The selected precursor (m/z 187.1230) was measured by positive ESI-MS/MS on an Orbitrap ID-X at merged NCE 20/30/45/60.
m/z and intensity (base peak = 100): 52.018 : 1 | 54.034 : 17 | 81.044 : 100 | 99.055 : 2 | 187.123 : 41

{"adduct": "[M+H]+", "formula": "C12H14N2", "rdbe": "7", "class": "Benzenoids > Benzene and substituted derivatives > Xylenes", "name": "Detomidine", "smiles": "Cc1cccc(Cc2cnc[nH]2)c1C"}
